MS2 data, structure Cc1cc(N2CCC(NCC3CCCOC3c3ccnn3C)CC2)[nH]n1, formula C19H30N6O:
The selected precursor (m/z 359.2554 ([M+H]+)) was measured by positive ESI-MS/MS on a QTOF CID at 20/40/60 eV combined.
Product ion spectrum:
95.0603 7 C5H7N2+
110.0720 23 C5H8N3+
135.0928 10 C8H11N2+
136.0874 7 C7H10N3+
164.1191 45 C9H14N3+
179.1186 100 C10H15N2O+
181.1458 14 C9H17N4+
359.2567 26 C19H31N6O+
